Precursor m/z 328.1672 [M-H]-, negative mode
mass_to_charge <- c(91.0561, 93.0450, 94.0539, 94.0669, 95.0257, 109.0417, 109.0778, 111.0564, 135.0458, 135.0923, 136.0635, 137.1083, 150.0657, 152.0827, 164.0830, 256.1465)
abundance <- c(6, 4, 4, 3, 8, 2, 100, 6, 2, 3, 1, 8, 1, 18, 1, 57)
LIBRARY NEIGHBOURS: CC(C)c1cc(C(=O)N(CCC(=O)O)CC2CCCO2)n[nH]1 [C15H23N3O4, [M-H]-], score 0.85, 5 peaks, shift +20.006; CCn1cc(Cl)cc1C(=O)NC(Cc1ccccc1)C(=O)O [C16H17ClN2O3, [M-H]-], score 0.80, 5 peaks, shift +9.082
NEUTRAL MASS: 329.1739
FORMULA: C18H23N3O3
SMILES: CCn1cc(C(=O)NCCc2ccc(C(=O)O)cc2)c(C(C)C)n1
INSTRUMENT: Bruker timsTOF Pro 2
COLLISION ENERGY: 40 eV
CCS: 184.2
